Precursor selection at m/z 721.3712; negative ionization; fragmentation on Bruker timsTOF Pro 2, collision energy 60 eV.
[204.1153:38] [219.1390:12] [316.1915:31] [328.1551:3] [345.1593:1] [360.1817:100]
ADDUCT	[2M-H]-
NEUTRAL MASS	361.1889
FORMULA	C20H27NO5
SMILES	COc1ccc(C2(C(=O)N3CCC(C(=O)O)C3)CCCCC2)cc1OC
NAME	1-[1-(3,4-dimethoxyphenyl)cyclohexanecarbonyl]pyrrolidine-3-carboxylic acid
